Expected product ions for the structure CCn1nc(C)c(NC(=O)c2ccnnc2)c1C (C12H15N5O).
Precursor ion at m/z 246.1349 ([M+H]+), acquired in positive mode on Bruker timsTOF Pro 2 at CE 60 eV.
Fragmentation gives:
**intense** 95.0613 [C5H7N2+] 110.0721 [C5H8N3+]
**moderate** 78.0347 [C5H4N+] 80.0381 [C4H4N2+] 80.0506 [C5H6N+] 81.0454 [C4H5N2+] 83.0611 93.0453 [C5H5N2+] 105.0455 [C6H5N2+] 107.0617 [C6H7N2+] 124.0874 [C6H10N3+] 138.0662 [C6H8N3O+]
Collision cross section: 163.8
